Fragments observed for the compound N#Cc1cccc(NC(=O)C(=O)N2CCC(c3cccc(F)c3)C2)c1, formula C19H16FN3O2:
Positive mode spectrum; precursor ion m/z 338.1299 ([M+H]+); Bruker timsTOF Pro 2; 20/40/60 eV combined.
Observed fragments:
abundant [> 30 %]: 109.0451 [C7H6F+] 149.0766 [C10H10F+] 192.0823 [C11H11FNO+]
less abundant [5–30 %]: 129.0705 134.0538 [C9H7F+] 147.0611 [C10H8F+]
low abundance [≤ 5 %]: 83.0295 121.0455 [C8H6F+] 123.0250 128.0621 133.0456 [C9H6F+] 164.0874 [C10H11FN+]
CCS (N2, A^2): 186.8
